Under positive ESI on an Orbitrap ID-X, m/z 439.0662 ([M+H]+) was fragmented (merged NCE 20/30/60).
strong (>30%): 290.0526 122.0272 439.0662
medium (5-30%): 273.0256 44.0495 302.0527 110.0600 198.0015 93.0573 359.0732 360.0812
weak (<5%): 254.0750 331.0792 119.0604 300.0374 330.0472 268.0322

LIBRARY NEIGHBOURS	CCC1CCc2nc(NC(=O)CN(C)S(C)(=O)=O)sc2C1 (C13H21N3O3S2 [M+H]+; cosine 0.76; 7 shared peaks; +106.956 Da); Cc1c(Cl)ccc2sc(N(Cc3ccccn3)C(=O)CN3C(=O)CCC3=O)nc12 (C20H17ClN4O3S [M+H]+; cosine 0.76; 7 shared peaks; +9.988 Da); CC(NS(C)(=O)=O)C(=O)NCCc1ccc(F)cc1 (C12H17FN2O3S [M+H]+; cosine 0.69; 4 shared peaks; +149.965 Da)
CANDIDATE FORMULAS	C18H19ClN4O3S2 (+0.5 ppm), C11H20Cl2F4N2O7 (+1.3 ppm), C17H21Cl2FN2O4S (+1.4 ppm), C17H15ClF4N2O5 (-3.7 ppm); 185 CHNOPSFCl formulas within 5 ppm
FORMULA	C18H19ClN4O3S2
FRAGMENTS	302.0527 C15H13ClN3S+; 290.0526 C14H13ClN3S+; 122.0272 C3H8NO2S+; 93.0573 C6H7N+; 44.0495 C2H6N+
GROUPS	amide, sulfonamide, benzene ring, pyridine, thiazole, aryl chloride
SMILES	n1c(N(Cc2ccccn2)C(=O)CN(C)S(C)(=O)=O)sc2cc(Cl)cc(C)c12
